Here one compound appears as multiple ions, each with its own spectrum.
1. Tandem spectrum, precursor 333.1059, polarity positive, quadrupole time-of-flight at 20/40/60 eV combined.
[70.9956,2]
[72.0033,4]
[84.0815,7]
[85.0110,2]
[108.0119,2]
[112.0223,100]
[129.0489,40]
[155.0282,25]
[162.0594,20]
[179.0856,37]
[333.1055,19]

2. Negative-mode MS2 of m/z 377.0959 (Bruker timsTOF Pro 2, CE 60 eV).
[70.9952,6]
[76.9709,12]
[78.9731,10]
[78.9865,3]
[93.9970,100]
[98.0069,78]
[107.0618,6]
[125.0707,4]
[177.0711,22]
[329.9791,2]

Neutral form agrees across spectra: 332.0986 from 333.1059 as [M+H]+, 332.0977 from 377.0959 as [M+HCOO]-.
- Proposed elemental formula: C12H20N4O3S2
- Top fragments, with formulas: from the [M+H]+ precursor, 179.0856 C6H15N2O2S+, 162.0594 C6H12NO2S+, 155.0282 C6H7N2OS+, 129.0489 C5H9N2S+, 112.0223 C5H6NS+
- Predicted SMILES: Cc1csc(CNC(=O)NC2CCCN(S(C)(=O)=O)C2)n1
